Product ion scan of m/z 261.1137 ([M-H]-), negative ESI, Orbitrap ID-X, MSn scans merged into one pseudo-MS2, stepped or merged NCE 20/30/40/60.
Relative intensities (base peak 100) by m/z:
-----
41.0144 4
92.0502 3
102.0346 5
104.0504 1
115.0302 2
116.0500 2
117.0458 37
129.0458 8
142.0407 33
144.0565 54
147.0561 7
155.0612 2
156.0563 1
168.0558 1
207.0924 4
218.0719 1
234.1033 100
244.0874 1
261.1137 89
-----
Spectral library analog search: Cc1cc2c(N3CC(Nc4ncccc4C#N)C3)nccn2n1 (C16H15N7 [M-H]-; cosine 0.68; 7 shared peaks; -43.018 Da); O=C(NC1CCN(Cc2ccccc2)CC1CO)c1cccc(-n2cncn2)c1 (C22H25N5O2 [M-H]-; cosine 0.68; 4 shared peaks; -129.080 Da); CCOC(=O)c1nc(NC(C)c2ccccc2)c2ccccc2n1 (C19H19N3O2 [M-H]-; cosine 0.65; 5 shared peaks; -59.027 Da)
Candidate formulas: C8H18N6O2S (-0.8 ppm), C15H18O4 (+1.8 ppm), C16H14N4 (-3.3 ppm); 6 CHNOPSFCl formulas within 5 ppm
Identify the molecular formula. C16H14N4
Annotate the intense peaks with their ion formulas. 234.1033 C15H12N3-, 144.0565 C8H6N3-, 117.0458 C7H5N2-
Functional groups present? benzene ring; pyridine; pyrimidine
Which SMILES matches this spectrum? c1cncc(C2CC2Nc2ncnc3ccccc23)c1
